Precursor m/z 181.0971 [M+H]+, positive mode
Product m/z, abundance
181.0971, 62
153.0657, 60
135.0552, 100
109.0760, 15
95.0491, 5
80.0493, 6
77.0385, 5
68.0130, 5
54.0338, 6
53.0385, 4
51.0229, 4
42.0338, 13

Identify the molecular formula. C9H12N2O2. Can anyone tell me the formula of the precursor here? C9H13N2O2+. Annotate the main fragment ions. 153.0657 C7H9N2O2+, 135.0552 C7H7N2O+, 109.0760 C6H9N2+, 53.0385 C4H5+. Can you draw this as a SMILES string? Cn1cc(C(=O)O)c(C2CCC2)n1. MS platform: Orbitrap ID-X, MSn scans merged into one pseudo-MS2. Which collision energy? merged NCE 20/30/40/60.
